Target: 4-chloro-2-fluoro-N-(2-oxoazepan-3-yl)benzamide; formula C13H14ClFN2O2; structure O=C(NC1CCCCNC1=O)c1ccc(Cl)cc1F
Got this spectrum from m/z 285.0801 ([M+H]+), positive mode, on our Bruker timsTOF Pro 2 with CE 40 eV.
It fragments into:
large (> 30 %): [156.9864]
medium (5–30 %): [84.0815, 128.9909]
small (≤ 5 %): [108.9846, 156.0019]
